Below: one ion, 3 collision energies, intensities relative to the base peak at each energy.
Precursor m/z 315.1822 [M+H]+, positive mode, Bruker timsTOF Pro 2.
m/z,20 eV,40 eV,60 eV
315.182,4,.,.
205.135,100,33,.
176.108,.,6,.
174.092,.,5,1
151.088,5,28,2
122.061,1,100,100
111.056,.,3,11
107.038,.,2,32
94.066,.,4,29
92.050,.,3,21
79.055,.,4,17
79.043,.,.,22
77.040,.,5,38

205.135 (C12H17N2O+) is most intense at low collision energy but is overtaken by 122.061 (C7H8NO+) at high collision energy.
FRAGMENTS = 205.135 C12H17N2O+; 151.088 C8H11N2O+; 122.061 C7H8NO+; 111.056 C5H7N2O+; 94.066 C6H8N+; 92.050 C6H6N+; 79.055 C6H7+; 79.043 C5H5N+
FORMULA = C17H22N4O2
SMILES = COc1cccc(CN2CCC(Oc3ncc(C)cn3)CC2)n1
NAME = 2-({1-[(6-methoxypyridin-2-yl)methyl]piperidin-4-yl}oxy)-5-methylpyrimidine
